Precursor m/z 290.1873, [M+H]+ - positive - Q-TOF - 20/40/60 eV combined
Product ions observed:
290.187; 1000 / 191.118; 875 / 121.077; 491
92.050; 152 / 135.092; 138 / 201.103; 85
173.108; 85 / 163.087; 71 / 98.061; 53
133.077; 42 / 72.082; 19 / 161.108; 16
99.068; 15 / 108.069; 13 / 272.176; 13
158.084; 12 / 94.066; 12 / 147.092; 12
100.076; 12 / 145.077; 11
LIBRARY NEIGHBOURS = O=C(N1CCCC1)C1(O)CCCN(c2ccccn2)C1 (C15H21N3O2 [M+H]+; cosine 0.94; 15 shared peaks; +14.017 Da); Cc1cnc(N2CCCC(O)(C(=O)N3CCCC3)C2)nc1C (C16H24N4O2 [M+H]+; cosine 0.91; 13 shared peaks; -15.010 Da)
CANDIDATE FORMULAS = C15H28ClNO2 (-2.9 ppm), C16H23N3O2 (+3.4 ppm), C11H24ClN7 (+6.4 ppm), C9H20FN9O (+8.8 ppm); 11 CHNOPSFCl formulas within 10 ppm
FORMULA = C16H23N3O2
FRAGMENTS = 201.103 C12H13N2O+, 191.118 C11H15N2O+, 135.092 C8H11N2+, 121.077 C7H9N2+, 92.050 C6H6N+
SMILES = Cc1cccc(N2CCCC(O)(C(=O)N3CCCC3)C2)n1
